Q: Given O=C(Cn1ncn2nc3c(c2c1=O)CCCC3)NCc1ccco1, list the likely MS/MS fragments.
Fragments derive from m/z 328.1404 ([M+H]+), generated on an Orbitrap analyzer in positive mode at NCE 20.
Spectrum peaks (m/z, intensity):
      Mass  Intensity        ion
--------------------------------
   81.0334       1.00     C5H5O+
  203.0928       0.26 C10H11N4O+
  231.0878       0.22 C11H11N4O2+
